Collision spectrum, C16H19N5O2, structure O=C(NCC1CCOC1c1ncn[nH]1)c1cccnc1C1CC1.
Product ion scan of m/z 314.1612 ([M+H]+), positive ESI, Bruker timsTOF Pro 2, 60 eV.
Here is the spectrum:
s above 30% of base peak: 91.055 / 117.058 [C8H7N+]. m 5-30%: 78.034 [C5H4N+] / 83.049 [C5H7O+] / 90.047 [C7H6+] / 146.061 [C9H8NO+]. w below 5%: 65.039 [C5H5+] / 89.039 [C7H5+] / 92.050 [C6H6N+] / 122.072 [C6H8N3+] / 128.050 [C9H6N+] / 145.054.
CCS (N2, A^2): 175.6
